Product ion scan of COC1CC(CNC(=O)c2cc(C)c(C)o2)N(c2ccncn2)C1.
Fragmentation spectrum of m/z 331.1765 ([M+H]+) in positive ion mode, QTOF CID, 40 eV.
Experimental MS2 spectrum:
S (30-100%):
123.0444 [C7H7O2+] / 160.0875 [C9H10N3+] / 192.1136 [C10H14N3O+]
M (5-30%):
82.0658 [C5H8N+] / 120.0569 [C6H6N3+] / 137.0589 [C8H9O2+] / 152.0824 [C7H10N3O+] / 235.1195 [C11H15N4O2+]
W (0-5%):
96.0561 [C4H6N3+] / 108.0562 [C5H6N3+] / 132.0565 [C7H6N3+] / 133.0765 [C8H9N2+] / 134.0722 [C7H8N3+] / 158.0723 [C9H8N3+] / 203.0932 [C10H11N4O+] / 331.1765 [C17H23N4O3+]
